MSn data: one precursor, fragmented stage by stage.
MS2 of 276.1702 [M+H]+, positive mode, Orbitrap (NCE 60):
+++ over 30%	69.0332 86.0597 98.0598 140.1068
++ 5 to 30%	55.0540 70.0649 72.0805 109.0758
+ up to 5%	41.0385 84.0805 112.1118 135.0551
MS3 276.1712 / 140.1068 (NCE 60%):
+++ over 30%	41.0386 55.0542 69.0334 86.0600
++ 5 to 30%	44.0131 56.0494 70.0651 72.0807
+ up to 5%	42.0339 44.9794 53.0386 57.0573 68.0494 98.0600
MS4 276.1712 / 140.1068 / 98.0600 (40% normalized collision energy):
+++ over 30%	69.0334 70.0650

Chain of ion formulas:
C15H22N3O2+, minus C7H8N2O gives C8H14NO+, minus C3H6 gives C5H8NO+
formula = C15H21N3O2
smiles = Cc1ccncc1NC(=O)C(C(C)C)N1CCCC1=O
